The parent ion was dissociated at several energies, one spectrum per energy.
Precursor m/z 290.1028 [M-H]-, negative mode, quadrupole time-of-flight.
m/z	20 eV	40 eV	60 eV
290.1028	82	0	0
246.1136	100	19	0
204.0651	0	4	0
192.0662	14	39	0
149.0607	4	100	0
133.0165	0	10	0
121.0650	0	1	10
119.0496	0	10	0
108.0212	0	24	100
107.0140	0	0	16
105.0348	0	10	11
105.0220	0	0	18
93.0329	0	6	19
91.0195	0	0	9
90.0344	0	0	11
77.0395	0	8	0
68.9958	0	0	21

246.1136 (C14H16NO3-) rules the low-energy spectrum, and 108.0212 (C6H4O2-) rules the high-energy one.
- Assign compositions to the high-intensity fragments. 246.1136 C14H16NO3-; 192.0662 C10H10NO3-; 149.0607 C9H9O2-; 121.0650 C8H9O-; 119.0496 C8H7O-; 108.0212 C6H4O2-; 107.0140 C6H3O2-; 105.0348 C7H5O-
- Which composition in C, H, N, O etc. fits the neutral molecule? C15H17NO5
- SMILES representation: O=C(O)C1CCN(C(=O)c2ccc3c(c2)OCCCO3)C1
